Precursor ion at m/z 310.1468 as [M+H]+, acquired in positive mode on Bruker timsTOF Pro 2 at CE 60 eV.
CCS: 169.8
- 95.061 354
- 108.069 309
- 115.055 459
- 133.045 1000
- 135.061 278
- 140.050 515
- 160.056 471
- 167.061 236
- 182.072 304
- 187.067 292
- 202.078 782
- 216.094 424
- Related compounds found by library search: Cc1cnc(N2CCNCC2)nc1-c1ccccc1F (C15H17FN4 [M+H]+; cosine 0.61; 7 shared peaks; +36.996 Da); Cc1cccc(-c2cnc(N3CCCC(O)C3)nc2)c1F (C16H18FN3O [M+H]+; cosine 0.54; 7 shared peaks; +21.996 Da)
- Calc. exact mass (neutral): 309.1390
- Possible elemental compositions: C14H25F2NS2 (-0.4 ppm), C17H16FN5 (+1.8 ppm), C16H21ClFN3 (-4.1 ppm), C12H22F2N3O2P (-7.3 ppm), C10H21FN5O3P (+9.4 ppm); 27 CHNOPSFCl formulas within 10 ppm
- Which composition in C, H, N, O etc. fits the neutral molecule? C17H16FN5
- Proposed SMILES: N(Cc1cc(C)ncn1)c1ncc(C)c(-c2ccccc2F)n1
